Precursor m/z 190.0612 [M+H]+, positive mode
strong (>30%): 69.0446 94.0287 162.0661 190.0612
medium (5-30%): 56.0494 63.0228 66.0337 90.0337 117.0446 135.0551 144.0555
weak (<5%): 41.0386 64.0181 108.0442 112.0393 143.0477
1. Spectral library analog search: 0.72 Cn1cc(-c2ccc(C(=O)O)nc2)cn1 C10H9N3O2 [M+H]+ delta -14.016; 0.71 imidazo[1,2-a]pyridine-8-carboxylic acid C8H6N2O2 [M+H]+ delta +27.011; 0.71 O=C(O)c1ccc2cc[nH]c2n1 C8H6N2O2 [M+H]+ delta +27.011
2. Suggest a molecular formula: C9H7N3O2
3. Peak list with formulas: 162.0661 C8H8N3O+; 144.0555 C8H6N3+; 94.0287 C5H4NO+; 90.0337 C6H4N+; 69.0446 C3H5N2+
4. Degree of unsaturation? 8
5. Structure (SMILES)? n1cccn1-c1cccc(C(=O)O)n1
6. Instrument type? Orbitrap ID-X, MSn scans merged into one pseudo-MS2
7. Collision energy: merged NCE 20/30/40/60
